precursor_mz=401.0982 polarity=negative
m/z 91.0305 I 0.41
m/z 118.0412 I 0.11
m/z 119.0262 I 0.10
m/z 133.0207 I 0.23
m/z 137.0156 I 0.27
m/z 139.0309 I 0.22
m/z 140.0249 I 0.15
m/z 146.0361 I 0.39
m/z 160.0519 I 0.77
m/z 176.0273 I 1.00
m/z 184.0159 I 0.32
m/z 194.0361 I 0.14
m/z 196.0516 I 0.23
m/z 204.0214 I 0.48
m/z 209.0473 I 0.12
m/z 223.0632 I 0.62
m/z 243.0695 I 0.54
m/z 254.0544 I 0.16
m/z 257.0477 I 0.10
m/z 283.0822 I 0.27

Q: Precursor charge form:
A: [M-H]-
Q: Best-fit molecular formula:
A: C18H13F3N6O2
Q: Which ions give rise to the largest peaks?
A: 283.0822 C12H10F3N4O-, 254.0544 C11H7F3N3O-, 196.0516 C11H6N3O-, 194.0361 C11H4N3O-, 160.0519 C8H6N3O-, 146.0361 C7H4N3O-, 140.0249 C8H2N3-, 91.0305 C5H3N2-
Q: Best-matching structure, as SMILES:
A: FC(F)(F)C1(c2nc(-c3cccnc3)no2)CCN(C(=O)c2ccc(C#N)[nH]2)C1
Q: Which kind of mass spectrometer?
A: Bruker timsTOF Pro 2
Q: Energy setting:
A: 40 eV
Q: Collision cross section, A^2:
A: 187.7
